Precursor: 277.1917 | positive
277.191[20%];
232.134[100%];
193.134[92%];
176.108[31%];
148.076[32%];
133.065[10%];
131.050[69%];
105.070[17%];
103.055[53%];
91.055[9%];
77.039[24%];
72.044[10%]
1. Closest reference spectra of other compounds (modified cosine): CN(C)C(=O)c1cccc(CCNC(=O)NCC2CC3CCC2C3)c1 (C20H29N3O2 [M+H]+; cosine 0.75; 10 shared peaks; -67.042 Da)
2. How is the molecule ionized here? [M+H]+
3. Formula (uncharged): C16H24N2O2
4. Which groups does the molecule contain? amide; benzene ring
5. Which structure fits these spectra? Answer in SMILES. CCC(C)C(=O)NCCc1cccc(C(=O)N(C)C)c1
6. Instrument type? Bruker timsTOF Pro 2
7. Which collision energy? 20/40/60 eV combined
8. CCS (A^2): 163.3
